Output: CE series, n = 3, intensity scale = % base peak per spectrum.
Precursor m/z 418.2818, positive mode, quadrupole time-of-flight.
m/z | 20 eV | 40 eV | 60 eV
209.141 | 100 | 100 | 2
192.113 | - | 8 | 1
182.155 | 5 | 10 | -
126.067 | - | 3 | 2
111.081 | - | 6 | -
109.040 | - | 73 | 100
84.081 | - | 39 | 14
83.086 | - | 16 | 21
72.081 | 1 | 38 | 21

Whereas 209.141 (C10H17N4O+) is the most intense fragment under gentle conditions, 109.040 (C5H5N2O+) prevails under harsh ones.
1. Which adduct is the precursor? [M+H]+
2. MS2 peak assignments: 209.141 C10H17N4O+; 109.040 C5H5N2O+; 84.081 C5H10N+; 83.086 C6H11+; 72.081 C4H10N+
3. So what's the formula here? C22H35N5O3
4. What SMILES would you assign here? CC(C)C(NC(=O)C1CCCCC1)C(=O)N1CCC(NC(=O)c2cnn(C)c2)CC1
